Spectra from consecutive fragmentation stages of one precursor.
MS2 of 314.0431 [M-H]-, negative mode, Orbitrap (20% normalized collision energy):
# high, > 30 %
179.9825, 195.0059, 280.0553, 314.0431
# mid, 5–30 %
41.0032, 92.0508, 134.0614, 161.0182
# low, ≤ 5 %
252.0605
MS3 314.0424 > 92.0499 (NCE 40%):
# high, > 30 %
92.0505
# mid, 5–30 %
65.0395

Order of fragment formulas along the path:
C15H12N3OS2- -(C9H6N2OS2)-> C6H6N-
formula	C15H13N3OS2
smiles	O=C(CSCc1ccc2nsnc2c1)Nc1ccccc1
